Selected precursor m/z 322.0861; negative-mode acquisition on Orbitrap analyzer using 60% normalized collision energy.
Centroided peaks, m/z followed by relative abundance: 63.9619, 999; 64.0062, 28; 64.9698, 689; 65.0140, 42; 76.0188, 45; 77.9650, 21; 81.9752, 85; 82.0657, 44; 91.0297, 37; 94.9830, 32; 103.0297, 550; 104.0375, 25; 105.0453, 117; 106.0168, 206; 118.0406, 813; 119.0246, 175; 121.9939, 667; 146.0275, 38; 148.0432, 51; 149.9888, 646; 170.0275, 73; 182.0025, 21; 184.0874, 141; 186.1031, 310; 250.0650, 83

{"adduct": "[M-H]-", "formula": "C14H17N3O4S", "smiles": "c1(S(=O)(=O)N(CCC(=O)O)C2CCCC2)cncc(C#N)c1"}
